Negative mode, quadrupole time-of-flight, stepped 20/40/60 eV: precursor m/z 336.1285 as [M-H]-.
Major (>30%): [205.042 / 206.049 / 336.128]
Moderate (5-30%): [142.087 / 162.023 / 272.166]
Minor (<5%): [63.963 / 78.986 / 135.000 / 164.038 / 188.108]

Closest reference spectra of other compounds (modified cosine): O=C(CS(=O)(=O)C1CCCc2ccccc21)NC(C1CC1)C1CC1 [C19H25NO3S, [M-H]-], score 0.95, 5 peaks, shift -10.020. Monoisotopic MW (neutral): 337.1348. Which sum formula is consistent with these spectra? C17H23NO4S. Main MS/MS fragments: 206.049 C7H12NO4S-; 205.042 C7H11NO4S-; 142.087 C7H12NO2-. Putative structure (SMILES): C1(S(=O)(=O)CC(=O)NCC2CCCO2)CCCc2ccccc21.
